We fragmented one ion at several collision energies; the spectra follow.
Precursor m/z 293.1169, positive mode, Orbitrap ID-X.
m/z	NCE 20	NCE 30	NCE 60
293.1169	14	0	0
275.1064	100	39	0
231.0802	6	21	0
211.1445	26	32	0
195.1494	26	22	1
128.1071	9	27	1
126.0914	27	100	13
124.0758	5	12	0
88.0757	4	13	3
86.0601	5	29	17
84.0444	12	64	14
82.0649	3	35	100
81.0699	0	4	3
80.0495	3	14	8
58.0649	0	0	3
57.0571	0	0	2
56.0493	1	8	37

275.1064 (C11H19N2O4S+) rules the low-energy spectrum, and 82.0649 (C5H8N+) rules the high-energy one.
The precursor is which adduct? [M+H]+. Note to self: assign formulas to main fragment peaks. 275.1064 C11H19N2O4S+, 231.0802 C9H15N2O3S+, 128.1071 C7H14NO+, 126.0914 C7H12NO+, 124.0758 C7H10NO+, 88.0757 C4H10NO+, 86.0601 C4H8NO+, 84.0444 C4H6NO+. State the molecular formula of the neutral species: C11H20N2O5S. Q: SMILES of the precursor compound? O=C(O)CCC1CCN(S(=O)(=O)N2CCOCC2)C1.
